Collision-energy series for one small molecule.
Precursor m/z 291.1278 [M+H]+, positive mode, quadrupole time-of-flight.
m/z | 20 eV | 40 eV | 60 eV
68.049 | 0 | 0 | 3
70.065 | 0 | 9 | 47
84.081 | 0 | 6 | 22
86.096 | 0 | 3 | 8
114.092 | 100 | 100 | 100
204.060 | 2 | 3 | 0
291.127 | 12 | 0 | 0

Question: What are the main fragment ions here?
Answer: 114.092 C6H12NO+; 84.081 C5H10N+; 70.065 C4H8N+
Question: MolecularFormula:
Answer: C14H18N4OS
Question: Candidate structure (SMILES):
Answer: c1ccc(-n2cnc(SCCN3CCOCC3)n2)cc1
